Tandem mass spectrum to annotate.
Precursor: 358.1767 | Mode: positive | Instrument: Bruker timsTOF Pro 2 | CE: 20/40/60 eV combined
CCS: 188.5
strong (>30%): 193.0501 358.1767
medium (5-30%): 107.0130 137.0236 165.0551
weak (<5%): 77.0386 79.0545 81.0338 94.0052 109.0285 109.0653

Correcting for [M+H]+, the parent compound comes out at 358.1767 - 1.0073 = 357.1694 Da.
Exam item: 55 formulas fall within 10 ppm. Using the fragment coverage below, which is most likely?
C12H23N9O2S -0.3 ppm, 100%
C19H23N3O4 +1.6 ppm, 100%
C16H24FN3O5 -1.6 ppm, 100%
C17H25F2N3OS +2.2 ppm, 100%
C17H28NO5P -3.0 ppm, 100%
Fragment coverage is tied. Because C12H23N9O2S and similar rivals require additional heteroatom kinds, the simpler C19H23N3O4 is chosen (+1.6 ppm; RDBE 10).
Consistent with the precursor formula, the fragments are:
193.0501 C10H9O4+, loss of C9H15N3
165.0551 C9H9O3+, loss of C10H15N3O
137.0236 C7H5O3+, loss of C12H19N3O
109.0285 C6H5O2+, loss of C13H19N3O2
107.0130 C6H3O2+, loss of C13H21N3O2
Substructure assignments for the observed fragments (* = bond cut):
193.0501 *C(=O)c1cc(OC)c2c(c1)OCCO2
165.0551 *c1cc(OC)c2c(c1)OCCO2
Annotated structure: 4-[(1H-imidazol-2-yl)methyl]-1-(8-methoxy-2,3-dihydro-1,4-benzodioxine-6-carbonyl)piperidine (C19H23N3O4), [nH]1ccnc1CC1CCN(C(=O)c2cc(OC)c3c(c2)OCCO3)CC1
